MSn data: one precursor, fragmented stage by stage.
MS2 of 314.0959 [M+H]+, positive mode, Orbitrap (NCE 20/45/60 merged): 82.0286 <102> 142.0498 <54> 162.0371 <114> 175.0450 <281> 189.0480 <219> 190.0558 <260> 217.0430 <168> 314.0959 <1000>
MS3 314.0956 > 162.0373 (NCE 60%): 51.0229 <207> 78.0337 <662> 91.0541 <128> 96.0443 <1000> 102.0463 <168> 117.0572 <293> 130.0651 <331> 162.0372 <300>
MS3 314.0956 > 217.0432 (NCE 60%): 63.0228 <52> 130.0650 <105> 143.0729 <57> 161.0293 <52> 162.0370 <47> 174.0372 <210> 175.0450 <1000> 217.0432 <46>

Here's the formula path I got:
C16H16N3O2S+ -(C7H8N2O2)-> C9H8NS+
C16H16N3O2S+ -(C5H7NO)-> C11H9N2OS+
Formula	C16H15N3O2S
Smiles	Cc1noc(C)c1C(=O)NCc1ccnc(-c2cccs2)c1
